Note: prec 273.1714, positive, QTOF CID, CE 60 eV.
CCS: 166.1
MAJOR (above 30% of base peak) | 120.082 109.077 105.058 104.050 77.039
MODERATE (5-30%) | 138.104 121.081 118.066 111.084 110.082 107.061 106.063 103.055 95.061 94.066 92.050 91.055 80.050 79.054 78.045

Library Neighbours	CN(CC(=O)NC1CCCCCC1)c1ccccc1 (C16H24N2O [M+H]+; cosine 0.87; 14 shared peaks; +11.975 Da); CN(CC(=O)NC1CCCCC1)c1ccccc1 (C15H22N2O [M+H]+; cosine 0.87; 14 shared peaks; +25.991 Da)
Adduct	[M+H]+
Candidate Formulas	C15H20N4O (+1.5 ppm), C12H21FN4O2 (-2.7 ppm), C13H25N2O2P (-4.6 ppm), C14H25ClN2O (-5.2 ppm); 10 CHNOPSFCl formulas within 10 ppm
Formula	C15H20N4O
Groups	amide, aniline nitrogen, benzene ring, pyrazole
Smiles	Cc1nn(C)c(C)c1NC(=O)CN(C)c1ccccc1
Name	2-[methyl(phenyl)amino]-N-(1,3,5-trimethyl-1H-pyrazol-4-yl)acetamide
